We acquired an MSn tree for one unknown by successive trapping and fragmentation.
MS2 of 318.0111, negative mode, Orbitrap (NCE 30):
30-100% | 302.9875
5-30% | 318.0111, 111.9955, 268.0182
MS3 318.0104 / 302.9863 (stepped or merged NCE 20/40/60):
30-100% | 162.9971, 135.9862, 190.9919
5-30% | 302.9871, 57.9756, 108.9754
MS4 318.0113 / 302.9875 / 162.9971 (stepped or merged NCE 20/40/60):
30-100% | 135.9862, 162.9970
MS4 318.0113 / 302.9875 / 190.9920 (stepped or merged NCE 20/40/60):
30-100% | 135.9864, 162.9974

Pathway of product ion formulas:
C14H9ClN3O2S-, minus CH3 gives C13H6ClN3O2S-, minus C6H3ClNO gives C7H3N2OS-
C14H9ClN3O2S-, minus CH3 gives C13H6ClN3O2S-, minus C5H3ClN gives C8H3N2O2S-
Adduct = [M-H]-
Formula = C14H10ClN3O2S
Smiles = Clc1ncccc1C(=O)Nc1nc2ccc(OC)cc2s1
Name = 2-chloro-N-(6-methoxy-1,3-benzothiazol-2-yl)nicotinamide
